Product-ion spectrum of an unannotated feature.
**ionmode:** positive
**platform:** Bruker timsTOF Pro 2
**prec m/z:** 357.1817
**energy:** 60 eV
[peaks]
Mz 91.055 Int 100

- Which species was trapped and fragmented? [M+H]+
- Elemental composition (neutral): C20H24N2O4
- Give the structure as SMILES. N1(C(=O)c2ccc(OCc3ccccc3)nc2)CCCC(OCCO)C1
- Substance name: 2-({1-[6-(benzyloxy)pyridine-3-carbonyl]piperidin-3-yl}oxy)ethan-1-ol
